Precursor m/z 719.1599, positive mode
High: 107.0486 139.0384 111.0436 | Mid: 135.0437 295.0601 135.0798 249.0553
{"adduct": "[M+H]+", "formula": "C36H30O16", "fragments": "295.0601 C17H11O5+, 139.0384 C7H7O3+, 135.0437 C8H7O2+, 111.0436 C6H7O2+, 107.0486 C7H7O+", "diagnostic_ions": "107.0486 = hydroxybenzyl", "np_class": "Shikimates and Phenylpropanoids > Lignans > Neolignans", "smiles": "O=C(C=Cc1ccc(O)c2c1C(C(=O)OC(Cc1ccc(O)c(O)c1)C(=O)O)C(c1ccc(O)c(O)c1)O2)OC(Cc1ccc(O)c(O)c1)C(=O)O", "name": "Salvianolic acid B", "reported_from": "Salvia miltiorrhiza, Salvia yunnanensis, Salvia chinensis, among others", "instrument": "Orbitrap ID-X", "collision_energy": "NCE 60%"}
